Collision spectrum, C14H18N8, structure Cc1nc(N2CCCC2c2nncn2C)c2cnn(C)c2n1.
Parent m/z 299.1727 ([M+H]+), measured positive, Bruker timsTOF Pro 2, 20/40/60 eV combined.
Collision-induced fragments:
strong (>30%): 216.1252 [C11H14N5+] 299.1737 [C14H19N8+]
medium (5-30%): 147.0672 [C7H7N4+] 136.0874 [C7H10N3+]
weak (<5%): 176.0940 [C8H10N5+] 201.1015 [C10H11N5+] 120.0560 [C6H6N3+] 199.0986 [C11H11N4+]
Collision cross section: 168.6
